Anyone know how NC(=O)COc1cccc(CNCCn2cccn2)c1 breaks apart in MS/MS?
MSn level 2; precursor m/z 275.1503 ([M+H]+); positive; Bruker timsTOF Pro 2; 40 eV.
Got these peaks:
[164.071,47] (C9H10NO2+)
[107.050,100] (C7H7O+)
[106.066,3] (C7H8N+)
[91.055,3] (C7H7+)
[79.055,4] (C6H7+)
[77.039,6] (C6H5+)
